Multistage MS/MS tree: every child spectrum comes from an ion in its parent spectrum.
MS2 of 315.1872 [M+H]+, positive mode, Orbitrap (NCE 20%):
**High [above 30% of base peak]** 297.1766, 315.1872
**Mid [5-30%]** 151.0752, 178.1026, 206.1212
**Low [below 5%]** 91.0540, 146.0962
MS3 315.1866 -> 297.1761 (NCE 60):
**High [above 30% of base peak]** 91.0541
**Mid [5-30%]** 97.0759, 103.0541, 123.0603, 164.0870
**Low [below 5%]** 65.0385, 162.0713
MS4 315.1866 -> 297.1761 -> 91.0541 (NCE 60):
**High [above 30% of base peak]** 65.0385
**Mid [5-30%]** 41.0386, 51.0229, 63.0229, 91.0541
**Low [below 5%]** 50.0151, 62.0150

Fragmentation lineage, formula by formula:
C19H24FN2O+ -(H2O)-> C19H22FN2+ -(C12H15FN2)-> C7H7+
{"formula": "C19H23FN2O", "smiles": "OC(CN1CCN(Cc2ccccc2)CC1)c1ccc(F)cc1"}
